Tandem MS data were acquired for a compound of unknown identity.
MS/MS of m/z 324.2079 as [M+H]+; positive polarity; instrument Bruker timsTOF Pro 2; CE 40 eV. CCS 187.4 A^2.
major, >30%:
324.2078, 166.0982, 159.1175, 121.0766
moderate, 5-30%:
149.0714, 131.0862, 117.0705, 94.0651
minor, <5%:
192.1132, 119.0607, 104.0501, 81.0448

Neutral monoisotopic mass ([M+H]+): 324.2079 - 1.0073 = 323.2006 Da
Searched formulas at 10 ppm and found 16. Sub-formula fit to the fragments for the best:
C17H26FN3O2 -0.9 ppm, 100%
C20H25N3O +2.7 ppm, 100%
C13H22FN9 +7.4 ppm, 62%
C17H29N3OS -7.8 ppm, 100%
Tie-break: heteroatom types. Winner C20H25N3O (+2.7 ppm, RDBE 10); runner-up C17H26FN3O2 needs more element kinds.
Observed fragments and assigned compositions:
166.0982 C8H12N3O+, loss of C12H14
159.1175 C12H15+, loss of C8H11N3O
149.0714 C8H9N2O+, loss of C12H17N
131.0862 C10H11+, loss of C10H15N3O
121.0766 C7H9N2+, loss of C13H17NO
117.0705 C9H9+, loss of C11H17N3O
104.0501 C7H6N+, loss of C13H20N2O
94.0651 C6H8N+, loss of C14H18N2O
81.0448 C4H5N2+, loss of C16H21NO
Fragmentation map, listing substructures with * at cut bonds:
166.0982 *NC(=O)C1CCn2cncc2C1
159.1175 *C(C)c1ccc2c(c1)CCCC2
149.0714 *C(=O)C1CCn2cncc2C1
131.0862 *c1ccc2c(c1)CCCC2
Confirmed: CC(NC(=O)C1CCn2cncc2C1)c1ccc2c(c1)CCCC2 (C20H25N3O).
Note: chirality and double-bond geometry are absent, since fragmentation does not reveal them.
